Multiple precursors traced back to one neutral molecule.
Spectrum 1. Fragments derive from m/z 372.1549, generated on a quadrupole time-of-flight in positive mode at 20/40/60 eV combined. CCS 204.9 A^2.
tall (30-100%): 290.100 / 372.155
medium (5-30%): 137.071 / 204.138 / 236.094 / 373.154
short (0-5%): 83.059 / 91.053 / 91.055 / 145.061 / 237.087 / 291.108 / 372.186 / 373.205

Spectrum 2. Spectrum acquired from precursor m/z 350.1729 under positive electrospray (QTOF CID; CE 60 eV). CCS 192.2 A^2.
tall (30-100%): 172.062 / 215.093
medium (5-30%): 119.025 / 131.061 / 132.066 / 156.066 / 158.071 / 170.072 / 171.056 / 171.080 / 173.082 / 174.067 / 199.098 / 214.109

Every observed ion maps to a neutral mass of 349.1657 from 372.1549 as [M+Na]+, 349.1656 from 350.1729 as [M+H]+.
Formula	C18H19N7O
Fragments	from the [M+Na]+ precursor, 290.100 C14H13N5NaO+; 236.094 C13H10N5+
Smiles	Cc1cnn(CCc2nc(-c3ccc(-n4nc(C)cc4C)nc3)no2)c1
